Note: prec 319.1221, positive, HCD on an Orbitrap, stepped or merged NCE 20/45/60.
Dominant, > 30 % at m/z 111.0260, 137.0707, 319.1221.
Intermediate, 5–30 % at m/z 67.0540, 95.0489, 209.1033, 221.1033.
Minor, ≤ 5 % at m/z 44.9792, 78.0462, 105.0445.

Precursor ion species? [M+H]+
State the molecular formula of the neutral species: C15H18N4O2S
Major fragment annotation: 221.1033 C10H13N4O2+, 209.1033 C9H13N4O2+, 111.0260 C6H7S+
Detected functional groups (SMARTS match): amide, morpholine, thiophene, pyrimidine
Structure, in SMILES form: O=C(NCCc1cccs1)c1cc(N2CCOCC2)ncn1
